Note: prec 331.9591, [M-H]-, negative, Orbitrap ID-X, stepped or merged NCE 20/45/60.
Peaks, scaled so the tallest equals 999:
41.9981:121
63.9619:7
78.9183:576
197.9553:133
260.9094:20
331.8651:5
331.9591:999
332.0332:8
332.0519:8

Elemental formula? C11H12BrNO4S
MS2 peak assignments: 197.9553 C7H5BrNO-; 78.9183 Br-; 41.9981 CNO-
Which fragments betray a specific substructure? 78.9183 = bromide, 41.9981 = cyanate
Does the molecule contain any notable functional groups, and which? amide, sulfonamide, benzene ring, aryl bromide
Top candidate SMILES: O=C(NS(=O)(=O)C1CCOC1)c1ccc(Br)cc1
